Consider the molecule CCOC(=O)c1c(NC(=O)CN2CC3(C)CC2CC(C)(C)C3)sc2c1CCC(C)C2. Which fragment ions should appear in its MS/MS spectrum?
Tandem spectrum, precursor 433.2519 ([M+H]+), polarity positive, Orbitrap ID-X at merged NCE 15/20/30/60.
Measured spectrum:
strong (>30%): 166.159 433.252
medium (5-30%): 44.050 81.070 95.085 206.063 387.210
weak (<5%): 135.117 137.133 234.058
